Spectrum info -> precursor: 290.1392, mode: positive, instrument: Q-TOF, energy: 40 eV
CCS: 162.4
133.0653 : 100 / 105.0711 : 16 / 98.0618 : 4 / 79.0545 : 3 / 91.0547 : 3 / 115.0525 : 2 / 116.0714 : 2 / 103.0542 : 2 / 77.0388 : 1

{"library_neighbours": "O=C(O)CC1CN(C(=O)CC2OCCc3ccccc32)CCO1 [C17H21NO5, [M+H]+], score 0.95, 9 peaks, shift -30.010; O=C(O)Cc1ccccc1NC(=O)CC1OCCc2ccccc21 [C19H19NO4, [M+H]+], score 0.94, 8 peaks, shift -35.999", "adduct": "[M+H]+", "formula": "C16H19NO4", "smiles": "O=C(O)C1CCN(C(=O)CC2OCCc3ccccc32)C1"}
